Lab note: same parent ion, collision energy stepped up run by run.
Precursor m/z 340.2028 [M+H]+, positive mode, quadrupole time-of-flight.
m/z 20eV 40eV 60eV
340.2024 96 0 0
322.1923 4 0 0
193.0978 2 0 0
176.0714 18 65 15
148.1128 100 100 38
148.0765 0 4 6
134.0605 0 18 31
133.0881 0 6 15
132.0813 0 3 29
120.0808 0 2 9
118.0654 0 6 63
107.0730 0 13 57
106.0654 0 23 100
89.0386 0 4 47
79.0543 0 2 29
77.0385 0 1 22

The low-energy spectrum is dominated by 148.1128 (C10H14N+), the high-energy spectrum by 106.0654 (C7H8N+).
Which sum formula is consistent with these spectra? C20H25N3O2. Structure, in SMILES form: CC(=O)NCc1ccc(C(=O)NC(c2ncccc2C)C(C)C)cc1. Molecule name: 4-(acetamidomethyl)-N-[2-methyl-1-(3-methylpyridin-2-yl)propyl]benzamide.
